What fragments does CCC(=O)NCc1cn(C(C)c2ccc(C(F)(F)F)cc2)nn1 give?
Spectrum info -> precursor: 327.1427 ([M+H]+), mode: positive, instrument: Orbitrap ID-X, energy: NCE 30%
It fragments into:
large, >30%: 99.067
medium, 5-30%: 54.034,155.093,173.058
small, <5%: 137.082,153.051,226.084
